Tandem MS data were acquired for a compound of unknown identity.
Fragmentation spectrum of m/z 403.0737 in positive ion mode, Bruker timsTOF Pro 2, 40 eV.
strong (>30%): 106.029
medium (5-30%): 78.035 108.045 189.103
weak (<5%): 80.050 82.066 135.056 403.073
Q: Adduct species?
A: [M+H]+
Q: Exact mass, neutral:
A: 402.0650
Q: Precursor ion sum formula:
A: C19H17Cl2N4O2+
Q: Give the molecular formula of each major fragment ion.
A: 189.103 C11H13N2O+, 135.056 C7H7N2O+, 108.045 C6H6NO+, 106.029 C6H4NO+, 78.035 C5H4N+
Q: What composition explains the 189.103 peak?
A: C11H13N2O+
Q: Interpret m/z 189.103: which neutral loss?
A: C8H4Cl2N2O
Q: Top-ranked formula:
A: C19H16Cl2N4O2
Q: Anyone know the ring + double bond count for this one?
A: 13
Q: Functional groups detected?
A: amide; benzene ring; pyridine; piperidine; aryl chloride
Q: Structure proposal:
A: C1CC(c2nc(-c3c(Cl)cccc3Cl)no2)CCN1C(=O)c1cccnc1
Q: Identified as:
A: 3-{4-[3-(2,6-dichlorophenyl)-1,2,4-oxadiazol-5-yl]piperidine-1-carbonyl}pyridine
